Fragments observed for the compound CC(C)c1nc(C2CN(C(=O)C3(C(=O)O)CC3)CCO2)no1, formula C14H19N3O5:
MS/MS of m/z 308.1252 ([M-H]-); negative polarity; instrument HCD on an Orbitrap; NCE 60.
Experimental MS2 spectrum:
SHORT (0-5%)	40.006 [CN2-]
MEDIUM (5-30%)	41.014 [CHN2-], 41.998 [CNO-], 68.001 [C2N2O-], 82.017 [C3H2N2O-]
TALL (30-100%)	83.025 [C3H3N2O-], 85.029 [C4H5O2-], 111.056 [C5H7N2O-]
